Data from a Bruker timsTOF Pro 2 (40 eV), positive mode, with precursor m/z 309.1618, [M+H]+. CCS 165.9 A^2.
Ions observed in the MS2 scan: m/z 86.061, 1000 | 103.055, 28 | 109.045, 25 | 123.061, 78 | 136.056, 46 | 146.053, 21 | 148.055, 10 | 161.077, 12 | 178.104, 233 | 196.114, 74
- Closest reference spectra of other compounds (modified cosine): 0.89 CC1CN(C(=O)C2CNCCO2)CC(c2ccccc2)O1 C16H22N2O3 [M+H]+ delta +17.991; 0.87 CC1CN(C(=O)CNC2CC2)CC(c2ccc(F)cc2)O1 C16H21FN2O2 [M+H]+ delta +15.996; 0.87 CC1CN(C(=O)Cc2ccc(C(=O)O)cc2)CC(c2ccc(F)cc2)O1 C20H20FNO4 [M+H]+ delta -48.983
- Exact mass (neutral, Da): 308.1536
- Candidate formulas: C13H22F2N2O4 (-0.8 ppm), C16H21FN2O3 (+2.9 ppm), C24H20 (-6.4 ppm); 28 CHNOPSFCl formulas within 10 ppm
- Formula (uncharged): C16H21FN2O3
- Annotate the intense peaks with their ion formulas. 196.114 C11H15FNO+; 178.104 C11H13FN+; 136.056 C8H7FN+; 123.061 C8H8F+; 86.061 C4H8NO+
- Candidate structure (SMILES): CC1CN(C(=O)C2COCCN2)CC(c2ccc(F)cc2)O1
